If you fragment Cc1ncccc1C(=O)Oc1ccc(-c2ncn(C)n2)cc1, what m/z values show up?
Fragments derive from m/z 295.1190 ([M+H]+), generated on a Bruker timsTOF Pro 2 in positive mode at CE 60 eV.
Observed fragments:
mz,intensity
78.034,41
92.050,818
93.058,999
107.050,27
120.045,150
120.068,29
135.056,33
147.056,28
147.079,201
148.063,43
148.087,28
176.082,108
